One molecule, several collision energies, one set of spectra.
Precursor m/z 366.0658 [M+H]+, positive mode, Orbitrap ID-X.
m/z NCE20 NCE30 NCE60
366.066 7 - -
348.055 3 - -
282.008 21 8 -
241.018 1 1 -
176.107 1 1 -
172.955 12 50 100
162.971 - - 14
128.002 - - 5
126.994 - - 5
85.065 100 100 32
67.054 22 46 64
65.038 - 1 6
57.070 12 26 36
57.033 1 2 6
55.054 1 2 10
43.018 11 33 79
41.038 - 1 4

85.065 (C5H9O+) dominates at low energy and 172.955 (C7H3Cl2O+) at high energy.
Question: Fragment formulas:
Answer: 282.008 C13H10Cl2NO2+; 172.955 C7H3Cl2O+; 85.065 C5H9O+; 67.054 C5H7+; 57.070 C4H9+; 43.018 C2H3O+
Question: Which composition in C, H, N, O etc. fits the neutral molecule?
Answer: C18H17Cl2NO3
Question: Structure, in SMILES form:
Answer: c1c(Cl)cc(Cl)cc1C(=O)Nc1ccccc1OCC1CCCO1
